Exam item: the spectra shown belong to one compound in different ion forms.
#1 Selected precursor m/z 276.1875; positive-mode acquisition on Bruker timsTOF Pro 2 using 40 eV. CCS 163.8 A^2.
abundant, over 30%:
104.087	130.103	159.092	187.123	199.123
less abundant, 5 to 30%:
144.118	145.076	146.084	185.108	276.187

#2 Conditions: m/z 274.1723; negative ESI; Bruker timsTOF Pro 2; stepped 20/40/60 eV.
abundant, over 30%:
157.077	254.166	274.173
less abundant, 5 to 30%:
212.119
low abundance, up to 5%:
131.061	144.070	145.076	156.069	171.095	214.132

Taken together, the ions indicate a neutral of 275.1802 from 276.1875 as [M+H]+; 275.1796 from 274.1723 as [M-H]-.
{"formula": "C16H22FN3", "fragments": "from the [M+H]+ precursor, 199.123 C13H15N2+; 187.123 C12H15N2+; 159.092 C10H11N2+; 130.103 C7H13FN+; 104.087 C5H11FN+", "smiles": "Cc1ccc2[nH]c(C3CCCN(CCCF)C3)nc2c1"}
